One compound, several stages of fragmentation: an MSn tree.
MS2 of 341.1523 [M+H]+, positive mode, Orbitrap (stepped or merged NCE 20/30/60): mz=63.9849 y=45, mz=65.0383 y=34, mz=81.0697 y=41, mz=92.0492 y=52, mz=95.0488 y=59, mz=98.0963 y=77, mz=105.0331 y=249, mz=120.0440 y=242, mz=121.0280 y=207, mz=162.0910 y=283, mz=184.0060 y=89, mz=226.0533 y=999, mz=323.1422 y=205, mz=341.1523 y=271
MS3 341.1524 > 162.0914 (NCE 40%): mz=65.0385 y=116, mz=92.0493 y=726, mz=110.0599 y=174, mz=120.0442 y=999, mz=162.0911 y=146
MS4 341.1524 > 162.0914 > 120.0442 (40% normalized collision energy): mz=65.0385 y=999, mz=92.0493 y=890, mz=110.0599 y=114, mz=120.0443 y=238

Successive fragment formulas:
C16H25N2O4S+ -(C6H13NO3S)-> C10H12NO+ -(C3H6)-> C7H6NO+
FORMULA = C16H24N2O4S
SMILES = C1(C)CCN(C(=O)c2ccc(S(=O)(=O)NC(C)C)cc2)CC1O
NAME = 4-(3-hydroxy-4-methylpiperidine-1-carbonyl)-N-(propan-2-yl)benzene-1-sulfonamide
